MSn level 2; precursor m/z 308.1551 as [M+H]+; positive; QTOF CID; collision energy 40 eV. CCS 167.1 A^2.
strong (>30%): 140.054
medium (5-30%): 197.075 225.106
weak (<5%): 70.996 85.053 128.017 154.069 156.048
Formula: C14H21N5OS. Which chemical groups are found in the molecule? tertiary amine, morpholine, thiazole. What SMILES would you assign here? C1COCC(c2ncnn2C)N1Cc1csc(C(C)C)n1. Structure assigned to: 3-(1-methyl-1H-1,2,4-triazol-5-yl)-4-{[2-(propan-2-yl)-1,3-thiazol-4-yl]methyl}morpholine.
